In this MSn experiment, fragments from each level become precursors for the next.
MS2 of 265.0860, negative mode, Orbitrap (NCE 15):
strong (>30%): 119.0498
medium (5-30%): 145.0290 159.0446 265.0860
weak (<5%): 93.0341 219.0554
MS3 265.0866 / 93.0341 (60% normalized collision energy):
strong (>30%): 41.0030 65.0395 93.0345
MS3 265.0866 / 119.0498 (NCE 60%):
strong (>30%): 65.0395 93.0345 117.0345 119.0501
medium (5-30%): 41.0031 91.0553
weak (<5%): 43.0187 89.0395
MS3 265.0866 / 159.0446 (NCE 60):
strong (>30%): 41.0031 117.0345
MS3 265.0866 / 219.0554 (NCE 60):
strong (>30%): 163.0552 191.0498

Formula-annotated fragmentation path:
C17H13O3-, minus C11H8O2 gives C6H5O-
C17H13O3-, minus C9H6O2 gives C8H7O-
The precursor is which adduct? [M-H]-. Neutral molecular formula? C17H14O3. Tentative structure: O=C(C=Cc1ccccc1O)C=Cc1ccccc1O. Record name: 2-HBA.
